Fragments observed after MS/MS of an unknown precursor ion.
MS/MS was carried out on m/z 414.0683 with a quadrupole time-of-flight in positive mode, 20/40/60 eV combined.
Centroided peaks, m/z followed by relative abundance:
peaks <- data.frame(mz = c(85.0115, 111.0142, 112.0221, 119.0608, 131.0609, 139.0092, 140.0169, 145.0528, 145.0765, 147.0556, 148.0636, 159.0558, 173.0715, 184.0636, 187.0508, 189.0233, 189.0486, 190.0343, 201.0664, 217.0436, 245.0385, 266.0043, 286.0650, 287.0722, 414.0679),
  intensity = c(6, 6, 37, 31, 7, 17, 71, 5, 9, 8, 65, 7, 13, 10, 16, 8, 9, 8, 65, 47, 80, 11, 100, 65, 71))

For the [M+H]+ case the neutral comes to 414.0683 - 1.0073 = 413.0610 Da.
Elemental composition C20H16ClN3O3S (+2.3 ppm, RDBE 14), picked from 240 formulas within 10 ppm.
Explaining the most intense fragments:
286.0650 C14H12N3O2S+, loss of C6H5ClO
266.0043 C12H9ClNO2S+, loss of C8H8N2O
217.0436 C11H9N2OS+, loss of C9H8ClNO2
147.0556 C8H7N2O+, loss of C12H10ClNO2S
140.0169 C6H6NOS+, loss of C14H11ClN2O2
119.0608 C7H7N2+, loss of C13H10ClNO3S
112.0221 C5H6NS+, loss of C15H11ClN2O3
Substructure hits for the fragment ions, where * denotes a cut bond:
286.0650 *Cc1nc(C)c(C(=O)N2CC(=O)Nc3ccccc32)s1
266.0043 *C(=O)c1sc(COc2ccc(Cl)cc2)nc1C
147.0556 *N1CC(=O)Nc2ccccc21
140.0169 *Cc1nc(C)c(C(*)=O)s1
Verdict: 4-{2-[(4-chlorophenoxy)methyl]-4-methyl-1,3-thiazole-5-carbonyl}-1,2,3,4-tetrahydroquinoxalin-2-one, formula C20H16ClN3O3S, SMILES Cc1nc(COc2ccc(Cl)cc2)sc1C(=O)N1CC(=O)Nc2ccccc21.
